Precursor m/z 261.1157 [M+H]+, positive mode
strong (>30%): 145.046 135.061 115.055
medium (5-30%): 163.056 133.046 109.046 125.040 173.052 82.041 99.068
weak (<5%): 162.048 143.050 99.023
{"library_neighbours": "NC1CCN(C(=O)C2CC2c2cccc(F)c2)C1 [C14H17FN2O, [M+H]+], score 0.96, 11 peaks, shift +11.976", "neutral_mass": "260.1073", "candidate_formulas": "C5H15ClF2N8 (+3.1 ppm), C13H13FN4O (+4.2 ppm), C13H21FS2 (+6.0 ppm); 18 CHNOPSFCl formulas within 10 ppm", "formula": "C13H13FN4O", "fragments": "163.056 C10H8FO+; 145.046 C10H6F+; 135.061 C9H8F+; 133.046 C9H6F+; 109.046 C7H6F+; 99.068 C3H7N4+", "diagnostic_ions": "109.046 = fluorobenzyl", "groups": "amide, benzene ring, aryl fluoride", "smiles": "O=C(NCc1ncn[nH]1)C1CC1c1ccc(F)cc1", "name": "(1R,2R)-2-(4-fluorophenyl)-N-[(4H-1,2,4-triazol-3-yl)methyl]cyclopropane-1-carboxamide", "instrument": "Bruker timsTOF Pro 2", "collision_energy": "40 eV", "ccs": "167.4"}
